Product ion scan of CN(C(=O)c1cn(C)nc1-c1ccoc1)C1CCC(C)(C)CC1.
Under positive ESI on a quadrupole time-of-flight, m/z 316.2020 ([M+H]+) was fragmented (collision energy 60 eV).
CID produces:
{"Mz": [78.035, 92.050, 106.029, 118.053, 119.061, 134.024, 147.056, 175.051], "height": [4, 8, 7, 4, 22, 5, 100, 41]}
